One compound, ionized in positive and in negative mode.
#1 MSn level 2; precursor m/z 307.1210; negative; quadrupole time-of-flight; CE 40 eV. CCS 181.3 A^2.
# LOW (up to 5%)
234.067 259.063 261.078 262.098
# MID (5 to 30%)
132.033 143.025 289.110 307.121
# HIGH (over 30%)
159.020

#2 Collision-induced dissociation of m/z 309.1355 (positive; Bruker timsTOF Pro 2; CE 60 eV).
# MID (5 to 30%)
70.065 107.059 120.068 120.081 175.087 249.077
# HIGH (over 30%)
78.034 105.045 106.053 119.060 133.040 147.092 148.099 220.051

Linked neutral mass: 308.1283 from 307.1210 as [M-H]-; 308.1282 from 309.1355 as [M+H]+
Formula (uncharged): C17H16N4O2. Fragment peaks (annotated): from the [M-H]- precursor, 289.110 C17H13N4O-; 261.078 C15H9N4O-; 159.020 C8H3N2O2-; 143.025 C8H3N2O-; 132.033 C7H4N2O-. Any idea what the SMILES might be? N#Cc1ccc(O)c(NC(=O)c2ccc(N3CCCC3)nc2)c1.
